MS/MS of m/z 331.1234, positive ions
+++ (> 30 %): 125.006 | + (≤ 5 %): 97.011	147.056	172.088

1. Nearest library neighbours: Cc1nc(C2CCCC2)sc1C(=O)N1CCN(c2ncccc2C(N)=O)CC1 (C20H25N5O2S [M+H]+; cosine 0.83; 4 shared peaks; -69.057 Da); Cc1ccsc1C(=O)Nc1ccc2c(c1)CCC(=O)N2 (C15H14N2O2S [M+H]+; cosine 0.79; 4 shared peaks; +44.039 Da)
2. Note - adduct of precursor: [M+H]+
3. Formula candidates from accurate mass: C10H24Cl2N6S (+0.3 ppm), C16H18N4O2S (+3.3 ppm), C15H20ClF5 (-3.8 ppm), C11H19ClN8S (+5.9 ppm), C11H16F2N8S (-7.7 ppm); 66 CHNOPSFCl formulas within 10 ppm
4. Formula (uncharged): C16H18N4O2S
5. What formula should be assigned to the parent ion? C16H19N4O2S+
6. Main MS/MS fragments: 172.088 C10H10N3+, 125.006 C6H5OS+, 97.011 C5H5S+
7. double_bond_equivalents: 10
8. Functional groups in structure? amide, pyridine, piperazine, thiophene
9. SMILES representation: Cc1ccsc1C(=O)N1CCN(c2ncccc2C(N)=O)CC1
10. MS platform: Bruker timsTOF Pro 2
11. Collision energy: 40 eV
